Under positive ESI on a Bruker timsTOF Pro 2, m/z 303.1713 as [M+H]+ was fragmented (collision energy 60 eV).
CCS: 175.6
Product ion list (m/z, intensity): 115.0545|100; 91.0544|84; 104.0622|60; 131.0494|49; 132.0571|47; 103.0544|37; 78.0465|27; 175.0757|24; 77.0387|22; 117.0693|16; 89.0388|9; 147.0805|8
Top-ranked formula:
C17H22N2O3
Which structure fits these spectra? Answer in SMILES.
COc1ccc(C(=O)N2CC(C)C(C(N)=O)C2)cc1C1CC1
Identified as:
(3S,4S)-1-(3-cyclopropyl-4-methoxybenzoyl)-4-methylpyrrolidine-3-carboxamide
